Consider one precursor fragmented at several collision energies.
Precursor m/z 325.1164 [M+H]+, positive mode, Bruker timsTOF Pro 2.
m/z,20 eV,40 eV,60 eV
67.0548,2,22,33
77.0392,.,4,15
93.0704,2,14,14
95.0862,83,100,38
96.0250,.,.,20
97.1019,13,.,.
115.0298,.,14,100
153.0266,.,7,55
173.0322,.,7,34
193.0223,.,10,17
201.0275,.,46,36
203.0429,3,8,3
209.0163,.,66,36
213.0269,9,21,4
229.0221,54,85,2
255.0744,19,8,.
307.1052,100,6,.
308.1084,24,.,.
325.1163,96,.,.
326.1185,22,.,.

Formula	C16H15F3N2O2
Smiles	O=C(Nc1cccc2oc(C(F)(F)F)nc12)C(C1CC1)C1CC1
Name	2,2-dicyclopropyl-N-[2-(trifluoromethyl)-1,3-benzoxazol-4-yl]acetamide
